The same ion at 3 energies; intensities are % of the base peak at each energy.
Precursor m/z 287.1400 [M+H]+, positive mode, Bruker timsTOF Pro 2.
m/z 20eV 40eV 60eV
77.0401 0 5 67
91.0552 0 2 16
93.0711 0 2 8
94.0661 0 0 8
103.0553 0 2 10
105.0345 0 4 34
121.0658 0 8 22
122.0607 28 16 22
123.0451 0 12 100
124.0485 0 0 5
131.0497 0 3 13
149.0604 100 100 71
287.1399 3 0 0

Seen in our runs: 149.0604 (C9H9O2+) tops the low-energy scan, 123.0451 (C7H7O2+) tops the high-energy scan.
Fragment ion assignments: 149.0604 C9H9O2+, 131.0497 C9H7O+, 123.0451 C7H7O2+, 122.0607 C7H8NO+, 121.0658 C8H9O+, 105.0345 C7H5O+, 91.0552 C7H7+, 77.0401 C6H5+. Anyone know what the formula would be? C16H18N2O3. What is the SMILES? Cc1cc(C)c(C(=O)NCc2ccc3c(c2)OCCO3)[nH]1.
